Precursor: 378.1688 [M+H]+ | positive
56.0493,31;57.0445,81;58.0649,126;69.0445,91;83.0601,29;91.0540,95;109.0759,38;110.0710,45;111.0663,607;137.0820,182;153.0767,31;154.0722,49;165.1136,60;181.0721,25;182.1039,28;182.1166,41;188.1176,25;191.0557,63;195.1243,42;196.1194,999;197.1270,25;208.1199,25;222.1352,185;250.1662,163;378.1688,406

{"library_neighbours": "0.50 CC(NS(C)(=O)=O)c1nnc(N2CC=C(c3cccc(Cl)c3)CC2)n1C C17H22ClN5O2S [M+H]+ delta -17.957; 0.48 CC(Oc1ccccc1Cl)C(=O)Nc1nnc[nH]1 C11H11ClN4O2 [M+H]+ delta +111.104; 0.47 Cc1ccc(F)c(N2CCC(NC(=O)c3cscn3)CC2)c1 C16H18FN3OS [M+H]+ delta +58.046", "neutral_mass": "377.1619", "formula": "C18H24ClN5O2", "precursor_ion": "C18H25ClN5O2+", "smiles": "C(=O)(NC(C)C)c1nnc(N2CCC(Oc3ccccc3Cl)CC2)n1C", "instrument": "Orbitrap ID-X", "collision_energy": "NCE 20/45/60 merged"}
